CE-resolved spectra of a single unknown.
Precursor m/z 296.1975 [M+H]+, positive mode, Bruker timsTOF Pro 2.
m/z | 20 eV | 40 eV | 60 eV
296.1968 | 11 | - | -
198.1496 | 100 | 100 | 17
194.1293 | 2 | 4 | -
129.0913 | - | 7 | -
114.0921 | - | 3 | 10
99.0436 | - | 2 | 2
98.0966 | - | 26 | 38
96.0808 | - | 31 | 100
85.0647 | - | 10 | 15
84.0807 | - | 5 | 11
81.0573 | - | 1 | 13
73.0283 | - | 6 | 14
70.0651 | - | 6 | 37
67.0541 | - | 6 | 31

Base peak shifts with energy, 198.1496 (C11H20NO2+) first, then 96.0808 (C6H10N+) at the top of the ramp.
FRAGMENTS	198.1496 C11H20NO2+; 98.0966 C6H12N+; 96.0808 C6H10N+; 85.0647 C5H9O+; 84.0807 C5H10N+; 81.0573 C5H7N+; 73.0283 C3H5O2+; 70.0651 C4H8N+
FORMULA	C15H25N3O3
SMILES	CCc1nc(C2CCCN2CCOCC2CCCO2)no1
NAME	5-ethyl-3-(1-{2-[(oxolan-2-yl)methoxy]ethyl}pyrrolidin-2-yl)-1,2,4-oxadiazole
